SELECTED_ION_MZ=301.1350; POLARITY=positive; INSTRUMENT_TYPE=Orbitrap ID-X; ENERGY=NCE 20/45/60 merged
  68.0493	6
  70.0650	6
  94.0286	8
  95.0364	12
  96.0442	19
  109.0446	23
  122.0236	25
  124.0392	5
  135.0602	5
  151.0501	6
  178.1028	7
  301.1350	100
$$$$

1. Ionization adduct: [M+H]+
2. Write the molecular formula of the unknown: C17H17FN2O2
3. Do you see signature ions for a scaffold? 109.0446 = fluorobenzyl; 70.0650 = pyrrolinium (proline/pyrrolidine immonium)
4. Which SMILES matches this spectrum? O=C(c1cc[nH]c(=O)c1)N1CCC(Cc2ccc(F)cc2)C1
